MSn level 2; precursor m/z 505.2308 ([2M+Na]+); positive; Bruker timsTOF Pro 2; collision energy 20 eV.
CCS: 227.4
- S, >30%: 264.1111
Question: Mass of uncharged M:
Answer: 241.1215
Question: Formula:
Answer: C14H15N3O
Question: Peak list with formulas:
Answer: 264.1111 C14H15N3NaO+
